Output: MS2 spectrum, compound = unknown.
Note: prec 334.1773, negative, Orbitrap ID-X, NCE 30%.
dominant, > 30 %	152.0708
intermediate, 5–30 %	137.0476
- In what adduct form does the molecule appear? [M-H]-
- What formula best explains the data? C17H25N3O4
- Which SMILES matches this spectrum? COc1cc(NC(=O)NC2CN(C3CCOCC3)C2)cc(OC)c1
